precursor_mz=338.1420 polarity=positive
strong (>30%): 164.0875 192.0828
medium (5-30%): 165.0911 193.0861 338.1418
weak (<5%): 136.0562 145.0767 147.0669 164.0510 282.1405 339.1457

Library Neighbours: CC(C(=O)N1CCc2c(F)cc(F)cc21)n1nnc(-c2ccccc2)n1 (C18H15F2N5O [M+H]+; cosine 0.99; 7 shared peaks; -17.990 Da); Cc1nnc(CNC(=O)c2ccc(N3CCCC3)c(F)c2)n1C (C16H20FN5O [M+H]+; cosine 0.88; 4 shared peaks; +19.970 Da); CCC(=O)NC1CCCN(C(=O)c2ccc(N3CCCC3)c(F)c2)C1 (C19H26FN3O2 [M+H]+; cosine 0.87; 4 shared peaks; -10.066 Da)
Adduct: [M+H]+
Neutral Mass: 337.1339
Candidate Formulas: C18H16FN5O (+2.5 ppm), C9H23Cl2F2N7 (-3.8 ppm), C9H22ClF2N5O4 (+5.6 ppm), C13H23NO9 (-7.6 ppm), C12H21ClFN5O3 (+9.0 ppm); 51 CHNOPSFCl formulas within 10 ppm
Formula: C18H16FN5O
Smiles: CC(C(=O)N1CCc2ccc(F)cc21)n1nnc(-c2ccccc2)n1
Instrument: Bruker timsTOF Pro 2
Collision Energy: 20 eV
Ccs: 183.3
